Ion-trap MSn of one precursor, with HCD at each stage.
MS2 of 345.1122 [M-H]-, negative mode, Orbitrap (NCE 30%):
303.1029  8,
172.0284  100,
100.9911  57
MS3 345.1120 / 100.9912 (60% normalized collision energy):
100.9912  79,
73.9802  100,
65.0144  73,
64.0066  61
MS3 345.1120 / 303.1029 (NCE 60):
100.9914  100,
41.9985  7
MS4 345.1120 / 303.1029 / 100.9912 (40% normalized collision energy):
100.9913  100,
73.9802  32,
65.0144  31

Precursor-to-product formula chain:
C17H18ClN4O2-, minus C14H16N2O2 gives C3H2ClN2-
C17H18ClN4O2-, minus C2H2O gives C15H16ClN4O-, minus C12H14N2O gives C3H2ClN2-
FORMULA: C17H19ClN4O2
SMILES: CC(=O)N1CCC(NC(=O)CCn2cc(Cl)cn2)c2ccccc21
